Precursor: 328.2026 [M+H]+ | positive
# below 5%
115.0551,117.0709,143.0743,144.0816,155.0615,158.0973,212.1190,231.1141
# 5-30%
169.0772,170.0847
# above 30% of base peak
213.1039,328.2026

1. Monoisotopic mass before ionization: 327.1947
2. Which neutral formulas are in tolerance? C19H25N3O2 (+2.0 ppm), C13H27F2N3O4 (-5.0 ppm), C14H25F4N3O (+6.0 ppm), C13H30ClN3O4 (+8.7 ppm), C12H30N3O5P (+9.2 ppm); 27 CHNOPSFCl formulas within 10 ppm
3. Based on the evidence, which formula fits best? C19H25N3O2
4. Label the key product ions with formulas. 213.1039 C13H13N2O+; 170.0847 C11H10N2+; 169.0772 C11H9N2+
5. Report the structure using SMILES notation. Cc1cc(C)cc(-n2nc(C(=O)NCC3CCCOC3)cc2C)c1
6. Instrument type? Bruker timsTOF Pro 2
7. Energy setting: stepped 20/40/60 eV
8. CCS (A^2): 189.3
